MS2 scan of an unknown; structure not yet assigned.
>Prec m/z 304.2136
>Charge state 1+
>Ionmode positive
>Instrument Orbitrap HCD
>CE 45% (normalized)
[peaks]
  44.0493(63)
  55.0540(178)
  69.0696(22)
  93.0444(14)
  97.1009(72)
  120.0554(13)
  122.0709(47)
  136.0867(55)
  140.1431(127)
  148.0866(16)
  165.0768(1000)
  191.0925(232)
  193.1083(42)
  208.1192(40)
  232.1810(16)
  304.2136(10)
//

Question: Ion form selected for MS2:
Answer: [M+H]+
Question: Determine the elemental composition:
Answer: C16H25N5O
Question: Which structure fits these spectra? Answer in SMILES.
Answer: NC(=O)c1cc(N2CCN(CC3CCCCC3)CC2)ncn1
